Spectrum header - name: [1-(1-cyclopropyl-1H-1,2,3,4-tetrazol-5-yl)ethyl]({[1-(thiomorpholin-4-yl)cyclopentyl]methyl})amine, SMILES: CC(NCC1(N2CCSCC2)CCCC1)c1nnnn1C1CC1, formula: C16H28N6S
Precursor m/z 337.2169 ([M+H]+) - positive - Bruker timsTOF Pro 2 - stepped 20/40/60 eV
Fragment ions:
76.0223 4
77.0393 5
79.0550 20
81.0706 45
104.0534 24
116.0533 4
124.1125 100
126.1284 3
142.0690 3
156.0845 9
163.1235 8
170.1001 26
184.1159 66
206.1657 13
227.1583 21
234.1719 13
337.2176 80
